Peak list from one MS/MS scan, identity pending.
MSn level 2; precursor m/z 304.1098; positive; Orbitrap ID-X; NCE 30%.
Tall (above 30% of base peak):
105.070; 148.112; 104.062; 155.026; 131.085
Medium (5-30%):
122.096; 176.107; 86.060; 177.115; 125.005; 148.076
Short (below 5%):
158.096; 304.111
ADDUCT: [M+H]+
FORMULA: C17H18ClNO2
GROUPS: amide, benzene ring, aryl chloride
SMILES: CC(Oc1ccccc1Cl)C(=O)NCCc1ccccc1
